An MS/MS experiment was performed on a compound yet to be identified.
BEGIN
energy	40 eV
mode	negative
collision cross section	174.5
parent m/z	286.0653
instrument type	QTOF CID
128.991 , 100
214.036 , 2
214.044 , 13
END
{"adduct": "[M-H]-", "formula": "C13H15ClFNO3", "groups": "carboxylic acid; amide; benzene ring; aryl fluoride; aryl chloride", "smiles": "CC(C)N(CCC(=O)O)C(=O)c1ccc(F)c(Cl)c1"}
